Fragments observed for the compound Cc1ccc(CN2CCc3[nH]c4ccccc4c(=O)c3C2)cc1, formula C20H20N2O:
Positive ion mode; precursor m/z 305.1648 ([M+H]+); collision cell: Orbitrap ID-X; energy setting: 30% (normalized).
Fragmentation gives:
105.070(100) C8H9+
134.096(23) C9H12N+
172.076(10) C11H10NO+
186.091(2) C12H12NO+
199.086(29) C12H11N2O+
201.102(16) C12H13N2O+
305.164(4) C20H21N2O+
